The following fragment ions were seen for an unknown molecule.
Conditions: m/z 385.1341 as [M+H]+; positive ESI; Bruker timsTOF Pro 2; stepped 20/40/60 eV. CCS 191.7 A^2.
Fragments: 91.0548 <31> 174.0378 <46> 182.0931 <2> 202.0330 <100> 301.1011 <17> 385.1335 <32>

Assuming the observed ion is [M+H]+, M is 385.1341 - 1.0073 = 384.1268 Da.
Mass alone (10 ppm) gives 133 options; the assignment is C19H20N4O3S, error +3.2 ppm, RDBE 12.
Main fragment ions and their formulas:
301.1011 C16H17N2O2S+, loss of C3H4N2O
202.0330 C11H8NOS+, loss of C8H13N3O2
174.0378 C10H8NS+, loss of C9H13N3O3
91.0548 C7H7+, loss of C12H14N4O3S; benzyl/tropylium
These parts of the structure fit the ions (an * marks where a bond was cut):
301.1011 *C1CC(OC)CN1C(=O)c1cnc(Cc2ccccc2)s1
202.0330 *C(=O)c1cnc(Cc2ccccc2)s1
174.0378 *c1cnc(Cc2ccccc2)s1
91.0548 *Cc1ccccc1
Compound: 2-[(2R,4R)-1-(2-benzyl-1,3-thiazole-5-carbonyl)-4-methoxypyrrolidin-2-yl]-5-methyl-1,3,4-oxadiazole. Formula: C19H20N4O3S. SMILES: COC1CC(c2nnc(C)o2)N(C(=O)c2cnc(Cc3ccccc3)s2)C1.
